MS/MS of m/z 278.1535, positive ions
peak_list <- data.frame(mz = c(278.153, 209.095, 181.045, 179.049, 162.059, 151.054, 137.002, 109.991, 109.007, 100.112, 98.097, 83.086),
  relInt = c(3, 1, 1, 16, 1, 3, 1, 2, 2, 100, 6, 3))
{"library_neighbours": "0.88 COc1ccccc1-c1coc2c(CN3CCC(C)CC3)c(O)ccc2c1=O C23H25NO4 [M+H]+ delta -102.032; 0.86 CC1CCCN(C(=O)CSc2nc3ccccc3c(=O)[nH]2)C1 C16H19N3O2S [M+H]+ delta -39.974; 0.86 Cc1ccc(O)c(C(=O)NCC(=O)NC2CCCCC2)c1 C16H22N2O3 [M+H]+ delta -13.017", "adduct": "[M+H]+", "formula": "C11H23N3O3S", "groups": "amide; sulfonamide; piperidine", "smiles": "CCCNC(=O)CNS(=O)(=O)N1CCCCC1C", "instrument": "Bruker timsTOF Pro 2", "collision_energy": "stepped 20/40/60 eV", "ccs": "161.4"}
